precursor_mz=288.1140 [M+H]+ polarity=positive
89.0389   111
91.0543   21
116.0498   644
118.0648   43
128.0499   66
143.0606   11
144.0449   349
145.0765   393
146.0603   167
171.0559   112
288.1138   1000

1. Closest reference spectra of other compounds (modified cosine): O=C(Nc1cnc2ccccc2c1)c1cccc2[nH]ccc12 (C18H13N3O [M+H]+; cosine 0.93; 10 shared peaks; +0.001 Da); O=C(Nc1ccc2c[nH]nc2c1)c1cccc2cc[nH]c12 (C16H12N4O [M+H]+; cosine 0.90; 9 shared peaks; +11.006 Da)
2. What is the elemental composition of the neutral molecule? C18H13N3O
3. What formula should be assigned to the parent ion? C18H14N3O+
4. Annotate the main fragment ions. 145.0765 C9H9N2+, 144.0449 C9H6NO+, 116.0498 C8H6N+
5. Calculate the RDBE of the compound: 14
6. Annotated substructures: amide, benzene ring, pyridine, indole
7. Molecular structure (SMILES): O=C(Nc1ccc2ncccc2c1)c1cccc2[nH]ccc12
8. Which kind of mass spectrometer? Bruker timsTOF Pro 2
9. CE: 20/40/60 eV combined
10. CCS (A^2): 173.3
